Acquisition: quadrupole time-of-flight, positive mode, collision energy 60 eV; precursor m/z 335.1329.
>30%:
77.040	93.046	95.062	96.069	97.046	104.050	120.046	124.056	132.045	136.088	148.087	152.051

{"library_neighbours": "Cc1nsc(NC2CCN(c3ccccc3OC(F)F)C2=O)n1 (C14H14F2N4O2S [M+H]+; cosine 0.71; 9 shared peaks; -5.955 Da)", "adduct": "[M+H]+", "formula": "C16H16F2N4O2", "fragments": "148.087 C8H10N3+, 104.050 C7H6N+", "rdbe": "10", "smiles": "Cc1cncc(NC2CCN(c3ccccc3OC(F)F)C2=O)n1", "name": "1-[2-(difluoromethoxy)phenyl]-3-[(6-methylpyrazin-2-yl)amino]pyrrolidin-2-one"}
